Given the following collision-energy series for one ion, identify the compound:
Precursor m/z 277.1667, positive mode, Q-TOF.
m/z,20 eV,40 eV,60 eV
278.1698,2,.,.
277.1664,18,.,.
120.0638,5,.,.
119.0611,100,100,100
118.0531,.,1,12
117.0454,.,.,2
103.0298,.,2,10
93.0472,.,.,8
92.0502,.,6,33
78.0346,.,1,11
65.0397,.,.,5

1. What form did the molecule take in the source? [M+H]+
2. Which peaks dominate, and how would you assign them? 119.0611 C7H7N2+; 118.0531 C7H6N2+; 103.0298 C6H3N2+; 92.0502 C6H6N+; 78.0346 C5H4N+
3. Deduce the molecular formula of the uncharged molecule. C14H20N4O2
4. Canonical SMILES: Cn1cc(CN2CCCC(O)(CC(N)=O)C2)cc1C#N
5. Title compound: 2-{1-[(5-cyano-1-methyl-1H-pyrrol-3-yl)methyl]-3-hydroxypiperidin-3-yl}acetamide
